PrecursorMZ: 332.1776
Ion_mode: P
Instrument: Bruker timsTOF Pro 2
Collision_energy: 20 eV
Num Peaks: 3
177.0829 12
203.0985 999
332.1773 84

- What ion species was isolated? [M+H]+
- Which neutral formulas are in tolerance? C12H28Cl2FN5 (-0.8 ppm), C18H22FN3O2 (+2.2 ppm), C10H26FN5O4S (+4.1 ppm), C12H24F3N3O4 (-4.7 ppm), C23H22FN (-10.0 ppm); 36 CHNOPSFCl formulas within 10 ppm
- Which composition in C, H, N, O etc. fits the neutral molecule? C18H22FN3O2
- Give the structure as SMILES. Cc1cnn(-c2ccc(C(C)NC(=O)C3CCOCC3)cc2F)c1
